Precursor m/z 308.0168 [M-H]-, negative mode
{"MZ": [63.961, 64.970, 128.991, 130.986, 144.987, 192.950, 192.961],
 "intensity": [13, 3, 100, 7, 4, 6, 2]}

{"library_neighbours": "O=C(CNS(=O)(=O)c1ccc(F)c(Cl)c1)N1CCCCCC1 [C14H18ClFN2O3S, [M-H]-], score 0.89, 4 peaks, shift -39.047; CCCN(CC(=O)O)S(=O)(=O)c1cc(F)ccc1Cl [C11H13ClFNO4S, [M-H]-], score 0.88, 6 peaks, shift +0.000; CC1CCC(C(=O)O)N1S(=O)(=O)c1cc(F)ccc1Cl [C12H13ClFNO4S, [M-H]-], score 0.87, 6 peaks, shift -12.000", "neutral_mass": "309.0238", "formula": "C11H13ClFNO4S", "rdbe": "5", "smiles": "CCCN(CC(=O)O)S(=O)(=O)c1ccc(F)c(Cl)c1", "instrument": "Bruker timsTOF Pro 2", "collision_energy": "60 eV", "ccs": "174.1"}
